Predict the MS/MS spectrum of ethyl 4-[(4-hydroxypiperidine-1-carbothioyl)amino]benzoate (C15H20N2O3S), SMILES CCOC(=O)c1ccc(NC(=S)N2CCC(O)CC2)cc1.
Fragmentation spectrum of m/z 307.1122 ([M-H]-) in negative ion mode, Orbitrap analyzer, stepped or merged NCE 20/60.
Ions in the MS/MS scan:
strong (>30%): 307.112 [C15H19N2O3S-] 57.975 [CNS-]
medium (5-30%): 164.071 [C9H10NO2-] 177.996 [C8H4NO2S-] 134.006 [C7H4NS-]
weak (<5%): 135.032 [C7H5NO2-] 41.003 [C2HO-] 98.060 [C5H8NO-] 234.082 [C12H14N2OS-] 69.034 [C4H5O-] 189.066 43.018 [C2H3O-]
